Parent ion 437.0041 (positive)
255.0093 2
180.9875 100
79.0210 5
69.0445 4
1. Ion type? [M+H]+
2. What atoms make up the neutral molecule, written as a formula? C20H15Cl3N2OS
3. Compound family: Organoheterocyclic compounds > Benzothiophenes > 1-benzothiophenes
4. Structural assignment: Clc1ccc(C(Cn2ccnc2)OCc2csc3c(Cl)cccc23)c(Cl)c1
5. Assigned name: Sertaconazole
6. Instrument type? Orbitrap ID-X
7. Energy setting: NCE 45%
